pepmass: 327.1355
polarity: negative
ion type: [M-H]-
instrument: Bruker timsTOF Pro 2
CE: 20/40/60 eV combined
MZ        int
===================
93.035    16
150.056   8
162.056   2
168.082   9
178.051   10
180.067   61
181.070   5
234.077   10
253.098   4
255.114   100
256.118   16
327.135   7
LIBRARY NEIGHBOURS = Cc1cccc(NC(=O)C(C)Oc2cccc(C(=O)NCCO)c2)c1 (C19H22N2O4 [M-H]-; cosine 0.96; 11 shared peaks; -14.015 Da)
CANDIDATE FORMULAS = C18H20N2O4 (+1.4 ppm), C12H26Cl2N4O2 (-1.5 ppm), C10H24N4O6S (+3.4 ppm), C17H25ClO4 (-4.1 ppm), C13H20F4N2O3 (+5.4 ppm); 49 CHNOPSFCl formulas within 10 ppm
FORMULA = C18H20N2O4
FRAGMENTS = 255.114 C15H15N2O2-; 180.067 C9H10NO3-; 93.035 C6H5O-
GROUPS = amide, alcohol, benzene ring
NAME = N-(2-hydroxyethyl)-3-[1-(phenylcarbamoyl)ethoxy]benzamide
SMILES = CC(Oc1cccc(C(=O)NCCO)c1)C(=O)Nc1ccccc1
